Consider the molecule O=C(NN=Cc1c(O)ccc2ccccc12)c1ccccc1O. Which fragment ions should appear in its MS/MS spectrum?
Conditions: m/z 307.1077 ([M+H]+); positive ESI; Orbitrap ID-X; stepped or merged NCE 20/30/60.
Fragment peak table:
strong (>30%): 121.0283 [C7H5O2+] 170.0603 [C11H8NO+] 187.0868 [C11H11N2O+]
medium (5-30%): 65.0383 [C5H5+] 91.0541 [C7H7+] 115.0541 [C9H7+] 142.0651 [C10H8N+] 163.0503 [C8H7N2O2+] 307.1086 [C18H15N2O3+]
weak (<5%): 93.0333 [C6H5O+] 138.0549 [C7H8NO2+] 143.0491 [C10H7O+] 161.0600 171.0683 [C11H9NO+] 213.0663 [C12H9N2O2+]
